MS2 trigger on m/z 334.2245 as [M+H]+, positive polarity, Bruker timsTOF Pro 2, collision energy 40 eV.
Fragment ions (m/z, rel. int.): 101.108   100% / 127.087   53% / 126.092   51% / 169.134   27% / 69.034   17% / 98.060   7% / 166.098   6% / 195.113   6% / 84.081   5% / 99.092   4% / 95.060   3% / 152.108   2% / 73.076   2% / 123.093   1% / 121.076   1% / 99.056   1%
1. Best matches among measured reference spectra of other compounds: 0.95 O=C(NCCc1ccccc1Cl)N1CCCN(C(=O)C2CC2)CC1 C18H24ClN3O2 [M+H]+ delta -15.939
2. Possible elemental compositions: C17H27N5O2 (+2.2 ppm), C17H35NOS2 (+3.7 ppm), C12H28ClN9 (+4.8 ppm), C15H26F3N5 (+9.6 ppm), C22H27N3 (-9.8 ppm); 13 CHNOPSFCl formulas within 10 ppm
3. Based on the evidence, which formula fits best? C17H27N5O2
4. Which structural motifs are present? amide, urea, pyrazole
5. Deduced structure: Cn1cc(CCCNC(=O)N2CCCN(C(=O)C3CC3)CC2)cn1
